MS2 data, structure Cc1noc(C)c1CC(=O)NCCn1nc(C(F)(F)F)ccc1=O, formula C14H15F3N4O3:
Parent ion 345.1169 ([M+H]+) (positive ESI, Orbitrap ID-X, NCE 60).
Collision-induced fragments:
m/z	relative abundance
43.0177	4
44.0493	3
68.0492	91
69.0332	2
72.0440	3
82.0648	5
110.0597	61
112.0753	5
165.0268	16
181.0970	9
191.0425	100
223.0400	3
